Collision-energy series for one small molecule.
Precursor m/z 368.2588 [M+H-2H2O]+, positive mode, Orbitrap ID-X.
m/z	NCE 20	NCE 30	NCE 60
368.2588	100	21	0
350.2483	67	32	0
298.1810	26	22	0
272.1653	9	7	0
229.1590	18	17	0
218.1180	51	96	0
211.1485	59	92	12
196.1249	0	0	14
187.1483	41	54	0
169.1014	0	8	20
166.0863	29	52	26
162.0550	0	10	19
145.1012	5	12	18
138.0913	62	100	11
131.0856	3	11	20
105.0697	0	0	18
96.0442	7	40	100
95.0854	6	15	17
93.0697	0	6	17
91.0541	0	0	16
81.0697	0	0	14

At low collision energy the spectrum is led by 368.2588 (C24H34NO2+); at high energy, 96.0442 (C5H6NO+) takes over.
MS2 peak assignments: 350.2483 C24H32NO+, 298.1810 C19H24NO2+, 229.1590 C16H21O+, 218.1180 C13H16NO2+, 211.1485 C16H19+, 96.0442 C5H6NO+, 81.0697 C6H9+. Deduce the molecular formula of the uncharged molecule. C24H37NO4. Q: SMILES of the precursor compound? COC1CC(=O)C23C(=O)NC(CC(C)C)C2C(C)C(C)=CC3C=C(C)CCC1O.
